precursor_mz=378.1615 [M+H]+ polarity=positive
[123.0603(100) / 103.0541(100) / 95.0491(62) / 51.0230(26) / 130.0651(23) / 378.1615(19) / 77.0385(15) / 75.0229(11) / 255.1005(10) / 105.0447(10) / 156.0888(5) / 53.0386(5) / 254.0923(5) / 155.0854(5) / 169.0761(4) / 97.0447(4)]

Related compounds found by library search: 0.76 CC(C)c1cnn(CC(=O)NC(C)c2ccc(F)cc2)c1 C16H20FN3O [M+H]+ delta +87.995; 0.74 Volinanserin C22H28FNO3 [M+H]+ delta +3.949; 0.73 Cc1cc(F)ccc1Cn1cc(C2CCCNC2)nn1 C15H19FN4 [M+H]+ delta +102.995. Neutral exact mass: 377.1540. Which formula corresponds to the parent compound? C22H20FN3O2. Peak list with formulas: 255.1005 C14H13N3O2+, 254.0923 C14H12N3O2+, 130.0651 C9H8N+, 123.0603 C8H8F+, 105.0447 C6H5N2+, 103.0541 C8H7+, 77.0385 C6H5+, 75.0229 C6H3+. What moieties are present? imide; benzene ring; indole; aryl fluoride. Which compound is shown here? IM-12. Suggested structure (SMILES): c1cc(CCNC2=C(c3c(C)[nH]c4ccccc34)C(=O)N(C)C2=O)ccc1F. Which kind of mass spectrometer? Orbitrap ID-X, MSn scans merged into one pseudo-MS2. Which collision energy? NCE 20/30/40/60 merged.
